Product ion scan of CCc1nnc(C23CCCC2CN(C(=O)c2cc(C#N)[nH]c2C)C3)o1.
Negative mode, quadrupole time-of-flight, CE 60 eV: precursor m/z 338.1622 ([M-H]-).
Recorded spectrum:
267.125/100|104.037/65|132.033/32|240.114/22|144.057/22|174.067/16|130.041/13|146.048/6|146.036/3|89.997/3|147.057/2|142.041/2
